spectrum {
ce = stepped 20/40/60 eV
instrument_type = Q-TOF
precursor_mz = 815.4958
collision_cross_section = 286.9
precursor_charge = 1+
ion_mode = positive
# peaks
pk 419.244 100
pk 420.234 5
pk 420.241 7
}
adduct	[2M+Na]+
formula	C23H32N4O2
